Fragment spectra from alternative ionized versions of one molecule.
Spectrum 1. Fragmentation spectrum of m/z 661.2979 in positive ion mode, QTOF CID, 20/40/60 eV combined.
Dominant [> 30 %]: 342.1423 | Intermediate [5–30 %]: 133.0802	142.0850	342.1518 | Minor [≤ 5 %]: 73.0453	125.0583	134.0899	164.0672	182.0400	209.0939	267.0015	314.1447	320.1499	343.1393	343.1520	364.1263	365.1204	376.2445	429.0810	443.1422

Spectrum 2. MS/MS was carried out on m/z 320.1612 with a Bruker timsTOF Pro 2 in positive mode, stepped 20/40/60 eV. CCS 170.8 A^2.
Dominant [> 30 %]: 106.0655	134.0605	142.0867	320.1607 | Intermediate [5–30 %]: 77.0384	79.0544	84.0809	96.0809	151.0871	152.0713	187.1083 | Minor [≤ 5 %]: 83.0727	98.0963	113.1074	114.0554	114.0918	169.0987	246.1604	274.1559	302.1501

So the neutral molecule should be 319.1543 from 661.2979 as [2M+Na]+; 319.1539 from 320.1612 as [M+H]+.
{"formula": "C16H21N3O4", "fragments": "from the [2M+Na]+ precursor, 342.1423 C16H21N3NaO4+", "smiles": "Cc1ccncc1CC(=O)NC1CCCCN(CC(=O)O)C1=O"}
